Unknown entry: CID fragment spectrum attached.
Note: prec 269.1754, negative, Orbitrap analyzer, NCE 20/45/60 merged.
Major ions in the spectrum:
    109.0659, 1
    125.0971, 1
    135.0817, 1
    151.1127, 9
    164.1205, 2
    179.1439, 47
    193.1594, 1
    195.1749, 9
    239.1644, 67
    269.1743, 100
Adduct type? [M-H]-
What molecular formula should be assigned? C15H26O4
Write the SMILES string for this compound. CC1CCC2C(C)(C)CC(C)(CO)C2(O)C1C(=O)O
